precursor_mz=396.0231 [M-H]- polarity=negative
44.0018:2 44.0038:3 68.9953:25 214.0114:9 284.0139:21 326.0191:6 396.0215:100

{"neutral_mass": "397.0304", "candidate_formulas": "C23H9FNO3P (-0.1 ppm), C16H10ClF6NO2 (-0.1 ppm), C15H15Cl2F2NO5 (+2.1 ppm), C17H5F6N3O2 (+4.5 ppm); 103 CHNOPSFCl formulas within 5 ppm", "formula": "C16H10ClF6NO2", "groups": "amide; alcohol; benzene ring; trifluoromethyl; aryl chloride", "smiles": "O=C(Nc1ccc(C(O)(C(F)(F)F)C(F)(F)F)cc1)c1ccccc1Cl", "instrument": "Orbitrap ID-X", "collision_energy": "NCE 20/45/60 merged"}
